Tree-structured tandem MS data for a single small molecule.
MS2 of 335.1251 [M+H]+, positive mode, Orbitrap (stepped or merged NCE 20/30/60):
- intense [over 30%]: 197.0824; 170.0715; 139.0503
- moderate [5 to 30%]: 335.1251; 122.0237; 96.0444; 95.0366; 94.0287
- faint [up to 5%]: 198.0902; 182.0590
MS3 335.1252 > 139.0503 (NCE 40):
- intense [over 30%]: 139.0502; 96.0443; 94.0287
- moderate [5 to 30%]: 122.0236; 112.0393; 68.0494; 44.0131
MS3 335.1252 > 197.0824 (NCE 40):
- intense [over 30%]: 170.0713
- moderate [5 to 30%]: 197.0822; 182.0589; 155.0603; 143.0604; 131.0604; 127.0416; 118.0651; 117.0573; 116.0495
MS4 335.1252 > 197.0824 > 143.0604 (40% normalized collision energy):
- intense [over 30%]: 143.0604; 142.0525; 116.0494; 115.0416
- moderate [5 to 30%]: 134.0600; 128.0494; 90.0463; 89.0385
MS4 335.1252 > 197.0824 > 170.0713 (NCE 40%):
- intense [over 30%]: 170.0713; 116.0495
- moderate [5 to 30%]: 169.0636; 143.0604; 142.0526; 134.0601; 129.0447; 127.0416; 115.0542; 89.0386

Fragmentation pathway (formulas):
C17H15N6O2+ -(C11H8N4)-> C6H7N2O2+
C17H15N6O2+ -(C6H6N2O2)-> C11H9N4+ -(C2H2N2)-> C9H7N2+
C17H15N6O2+ -(C6H6N2O2)-> C11H9N4+ -(CHN)-> C10H8N3+
What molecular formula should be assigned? C17H14N6O2
What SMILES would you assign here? Cn1nc(-c2ccccc2)c2c(NC(=O)c3cncc(O)c3)[nH]nc21
